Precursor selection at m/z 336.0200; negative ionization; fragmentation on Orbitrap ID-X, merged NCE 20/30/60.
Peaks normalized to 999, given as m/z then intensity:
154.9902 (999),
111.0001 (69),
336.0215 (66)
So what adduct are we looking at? [M-H]-. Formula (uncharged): C16H13Cl2NO3. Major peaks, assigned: 154.9902 C7H4ClO2-, 111.0001 C6H4Cl-. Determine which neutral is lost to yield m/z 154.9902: C9H8ClNO. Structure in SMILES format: Cc1ccc(Cl)cc1NC(=O)COC(=O)c1cccc(Cl)c1.
